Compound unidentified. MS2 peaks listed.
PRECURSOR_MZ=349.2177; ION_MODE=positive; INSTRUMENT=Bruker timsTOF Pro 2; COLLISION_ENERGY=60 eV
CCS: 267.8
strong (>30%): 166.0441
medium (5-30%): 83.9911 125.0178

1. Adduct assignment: [M+H]+
2. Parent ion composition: C17H29N6S+
3. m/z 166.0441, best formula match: C7H8N3S+
4. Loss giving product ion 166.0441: C10H21N3
5. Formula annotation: C17H28N6S
6. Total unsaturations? 7
7. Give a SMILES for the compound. Cc1nn2c(CNC3CCC(N4CCNCC4)CC3)c(C)nc2s1
8. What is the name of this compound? N-({2,6-dimethylimidazo[2,1-b][1,3,4]thiadiazol-5-yl}methyl)-4-(piperazin-1-yl)cyclohexan-1-amine
